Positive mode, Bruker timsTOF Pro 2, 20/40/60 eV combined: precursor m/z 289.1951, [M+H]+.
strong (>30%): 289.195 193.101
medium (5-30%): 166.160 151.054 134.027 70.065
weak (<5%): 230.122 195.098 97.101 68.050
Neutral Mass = 288.1871
Formula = C14H28N2O2S
Rdbe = 2
Smiles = C=CCC(C)C(C)N1CCC(S(=O)(=O)NC(C)C)C1
